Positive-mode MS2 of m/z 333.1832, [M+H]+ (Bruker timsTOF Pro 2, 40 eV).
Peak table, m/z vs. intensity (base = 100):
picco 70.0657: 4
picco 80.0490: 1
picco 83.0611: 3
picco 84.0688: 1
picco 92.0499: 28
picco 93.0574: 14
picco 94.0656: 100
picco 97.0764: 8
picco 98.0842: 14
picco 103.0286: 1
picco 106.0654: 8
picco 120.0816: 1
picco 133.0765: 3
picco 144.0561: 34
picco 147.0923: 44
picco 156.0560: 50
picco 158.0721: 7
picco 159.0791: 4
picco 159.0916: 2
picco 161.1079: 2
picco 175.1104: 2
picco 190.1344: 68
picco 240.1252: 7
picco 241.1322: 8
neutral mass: 332.1749
precursor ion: C19H21N6+
formula: C19H20N6
rdbe: 13
smiles: N#Cc1ccc2ncc(CN3CCN(Cc4cccnc4)CC3)n2c1
name: 3-({4-[(pyridin-3-yl)methyl]piperazin-1-yl}methyl)imidazo[1,2-a]pyridine-6-carbonitrile
